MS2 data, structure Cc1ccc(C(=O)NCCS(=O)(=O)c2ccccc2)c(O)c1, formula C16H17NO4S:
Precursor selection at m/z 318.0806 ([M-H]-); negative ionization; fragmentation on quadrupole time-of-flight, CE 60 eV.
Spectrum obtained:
63.9622=0.30 77.0399=0.31 78.9866=0.06 90.0342=0.10 92.0274=0.07 93.0342=0.12 105.0348=0.88 106.0423=0.08 107.0508=0.90 131.0391=0.03 132.0463=1.00 141.0020=0.18 150.0562=0.03
CCS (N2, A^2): 165.6
